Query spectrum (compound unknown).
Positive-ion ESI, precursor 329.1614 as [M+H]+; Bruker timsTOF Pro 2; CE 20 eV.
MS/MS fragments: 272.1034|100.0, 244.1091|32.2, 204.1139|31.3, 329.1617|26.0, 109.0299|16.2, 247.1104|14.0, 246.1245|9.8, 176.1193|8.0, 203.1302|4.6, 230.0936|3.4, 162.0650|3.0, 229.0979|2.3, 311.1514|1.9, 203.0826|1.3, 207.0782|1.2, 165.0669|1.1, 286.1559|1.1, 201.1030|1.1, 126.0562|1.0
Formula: C17H20N4O3
Groups: amide, lactam, furan, pyrazole
Smiles: Cc1ccoc1C(=O)NC1CC(=O)N(C2CC2)C1c1ccnn1C
Name: N-[(2R,3R)-1-cyclopropyl-2-(1-methyl-1H-pyrazol-5-yl)-5-oxopyrrolidin-3-yl]-3-methylfuran-2-carboxamide
